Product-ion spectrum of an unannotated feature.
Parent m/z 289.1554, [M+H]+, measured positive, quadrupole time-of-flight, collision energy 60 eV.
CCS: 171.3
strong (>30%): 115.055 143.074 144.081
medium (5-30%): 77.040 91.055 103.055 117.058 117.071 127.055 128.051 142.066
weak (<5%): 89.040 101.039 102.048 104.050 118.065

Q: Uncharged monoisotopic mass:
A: 288.1474
Q: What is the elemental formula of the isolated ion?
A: C16H21N2O3+
Q: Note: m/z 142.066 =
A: C10H8N+
Q: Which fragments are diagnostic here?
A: 77.040 = phenyl
Q: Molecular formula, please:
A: C16H20N2O3
Q: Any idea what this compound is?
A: methyl 2-methyl-2-[2-(3-methyl-1H-indol-1-yl)acetamido]propanoate
Q: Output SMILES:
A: COC(=O)C(C)(C)NC(=O)Cn1cc(C)c2ccccc21
